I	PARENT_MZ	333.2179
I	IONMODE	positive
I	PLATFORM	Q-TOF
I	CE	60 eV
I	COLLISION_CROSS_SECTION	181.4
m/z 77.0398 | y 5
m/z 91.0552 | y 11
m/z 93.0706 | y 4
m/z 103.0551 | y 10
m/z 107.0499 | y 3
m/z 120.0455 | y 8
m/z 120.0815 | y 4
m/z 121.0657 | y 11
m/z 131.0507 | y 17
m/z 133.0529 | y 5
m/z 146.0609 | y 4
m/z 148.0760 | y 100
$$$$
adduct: [M+H]+
formula: C19H28N2O3
groups: amide; secondary amine; benzene ring
smiles: CC(C)(CNC(=O)C1NCCOc2ccccc21)C1CCOCC1
name: N-[2-methyl-2-(oxan-4-yl)propyl]-2,3,4,5-tetrahydro-1,4-benzoxazepine-5-carboxamide
